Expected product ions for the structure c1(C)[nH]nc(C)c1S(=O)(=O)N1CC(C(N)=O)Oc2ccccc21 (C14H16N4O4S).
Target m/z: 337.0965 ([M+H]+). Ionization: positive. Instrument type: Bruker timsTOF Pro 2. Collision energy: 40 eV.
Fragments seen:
**Dominant [30-100%]** 161.0481 133.0531
**Intermediate [5-30%]** 120.0449 178.0756 144.0454 119.0371 105.0579 117.0577 160.0407
**Minor [0-5%]** 159.0224
Ion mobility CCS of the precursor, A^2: 168.4
